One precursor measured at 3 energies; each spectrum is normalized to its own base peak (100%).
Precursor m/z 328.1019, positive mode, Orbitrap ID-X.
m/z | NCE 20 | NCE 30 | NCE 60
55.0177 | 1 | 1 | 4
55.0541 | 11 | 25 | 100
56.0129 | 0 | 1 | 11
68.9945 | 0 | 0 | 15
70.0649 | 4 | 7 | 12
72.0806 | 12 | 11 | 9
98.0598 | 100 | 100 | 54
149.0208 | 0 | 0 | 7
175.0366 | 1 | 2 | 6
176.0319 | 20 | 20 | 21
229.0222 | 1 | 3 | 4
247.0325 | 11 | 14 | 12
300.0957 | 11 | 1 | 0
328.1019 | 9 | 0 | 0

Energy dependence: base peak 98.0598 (C5H8NO+) at low CE -> 55.0541 (C4H7+) at high CE.
ADDUCT: [M+H]+
FRAGMENTS: 98.0598 C5H8NO+; 72.0806 C4H10N+; 70.0649 C4H8N+; 68.9945 CF3+; 56.0129 C2H2NO+; 55.0541 C4H7+
FORMULA: C13H12F3N5O2
SMILES: O=C(c1nnn(-c2ccc(OC(F)(F)F)cc2)n1)N1CCCC1
